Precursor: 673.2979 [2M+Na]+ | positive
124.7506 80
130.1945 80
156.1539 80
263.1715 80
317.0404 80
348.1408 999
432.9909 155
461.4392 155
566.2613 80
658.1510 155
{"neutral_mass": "325.1539", "formula": "C17H19N5O2", "instrument": "Bruker timsTOF Pro 2", "collision_energy": "20 eV", "ccs": "237.6"}
